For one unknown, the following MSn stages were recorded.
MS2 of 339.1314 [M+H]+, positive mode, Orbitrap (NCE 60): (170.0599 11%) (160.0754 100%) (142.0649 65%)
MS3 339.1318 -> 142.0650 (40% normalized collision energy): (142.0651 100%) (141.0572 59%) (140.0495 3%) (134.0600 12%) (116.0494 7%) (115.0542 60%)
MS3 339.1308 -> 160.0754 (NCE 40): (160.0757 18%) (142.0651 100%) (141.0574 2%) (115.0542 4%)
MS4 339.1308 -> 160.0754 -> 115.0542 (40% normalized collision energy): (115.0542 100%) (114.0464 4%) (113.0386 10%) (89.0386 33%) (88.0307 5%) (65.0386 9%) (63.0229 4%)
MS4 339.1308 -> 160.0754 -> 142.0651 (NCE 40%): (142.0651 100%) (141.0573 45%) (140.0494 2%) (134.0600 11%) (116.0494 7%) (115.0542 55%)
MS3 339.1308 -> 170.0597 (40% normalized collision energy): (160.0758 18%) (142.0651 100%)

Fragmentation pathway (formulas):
C17H18F3N2O2+ -(C7H10F3NO2)-> C10H8N+
C17H18F3N2O2+ -(C6H10F3NO)-> C11H8NO+
Question: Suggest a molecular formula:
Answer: C17H17F3N2O2
Question: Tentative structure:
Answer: O=C(Cc1cccc2cccnc12)N1CCC(O)(C(F)(F)F)CC1
